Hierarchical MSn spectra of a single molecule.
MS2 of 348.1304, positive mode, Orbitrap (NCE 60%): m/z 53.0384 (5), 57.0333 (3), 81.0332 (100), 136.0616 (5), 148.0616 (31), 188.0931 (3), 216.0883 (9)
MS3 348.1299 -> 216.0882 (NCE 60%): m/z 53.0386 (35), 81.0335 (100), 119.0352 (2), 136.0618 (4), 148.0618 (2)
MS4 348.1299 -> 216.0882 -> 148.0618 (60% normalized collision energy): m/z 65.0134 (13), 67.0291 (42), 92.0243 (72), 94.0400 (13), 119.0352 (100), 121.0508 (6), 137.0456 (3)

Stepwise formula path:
C15H18N5O5+ -(C5H8O4)-> C10H10N5O+ -(C4H4O)-> C6H6N5+
- Precursor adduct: [M+H]+
- Elemental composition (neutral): C15H17N5O5
- Structure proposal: n1(C2OC(CO)C(O)C2O)cnc2c(NCc3ccco3)ncnc21
- Common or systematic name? Kinetin riboside
- Which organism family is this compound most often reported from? Arecaceae
